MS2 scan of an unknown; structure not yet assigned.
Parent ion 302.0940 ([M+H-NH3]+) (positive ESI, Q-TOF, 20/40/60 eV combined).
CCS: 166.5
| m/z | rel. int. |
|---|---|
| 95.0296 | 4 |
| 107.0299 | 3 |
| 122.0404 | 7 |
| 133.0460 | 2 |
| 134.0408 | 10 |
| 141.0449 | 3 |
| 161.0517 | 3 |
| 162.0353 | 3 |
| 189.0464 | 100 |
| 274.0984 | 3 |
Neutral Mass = 318.1128
Precursor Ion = C15H13FN3O3+
Fragments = 274.0984 C14H13FN3O2+, 189.0464 C10H6FN2O+, 95.0296 C6H4F+
Neutral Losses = CO (carbon monoxide) to 274.0984
Formula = C15H15FN4O3
Rdbe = 10
Groups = amide; alcohol; benzene ring; pyrrolidine; pyrazole; aryl fluoride
Smiles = C(N)(=O)C1CC(O)CN1C(=O)c1cnn(-c2ccccc2F)c1
